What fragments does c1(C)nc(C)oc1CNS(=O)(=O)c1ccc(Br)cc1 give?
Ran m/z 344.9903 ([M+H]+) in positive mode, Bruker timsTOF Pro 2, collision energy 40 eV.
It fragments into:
#MZ,rel. int.
69.045,3
83.061,69
84.044,4
84.068,26
97.053,11
98.061,10
110.060,100
111.056,6
111.068,17
125.071,40
126.079,3
143.074,3
154.949,59
182.955,10
202.916,38
218.912,65
285.957,2
302.981,13
344.991,26
CCS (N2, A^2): 169.6
